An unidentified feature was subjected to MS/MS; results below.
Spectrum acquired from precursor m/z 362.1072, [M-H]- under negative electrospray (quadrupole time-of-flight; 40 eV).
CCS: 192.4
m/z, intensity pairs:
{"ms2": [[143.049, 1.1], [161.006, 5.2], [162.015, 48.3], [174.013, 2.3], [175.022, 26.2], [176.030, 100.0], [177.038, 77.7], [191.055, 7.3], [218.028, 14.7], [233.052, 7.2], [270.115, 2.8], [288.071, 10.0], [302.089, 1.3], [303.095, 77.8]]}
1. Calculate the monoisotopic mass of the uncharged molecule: 363.1140
2. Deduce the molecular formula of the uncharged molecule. C18H21NO5S
3. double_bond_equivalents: 9
4. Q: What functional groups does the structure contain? carboxylic acid; amide; methoxy; benzene ring; thiophene
5. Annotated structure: COc1ccc2sc(C(=O)N(CC(=O)O)C3CCOCC3)c(C)c2c1
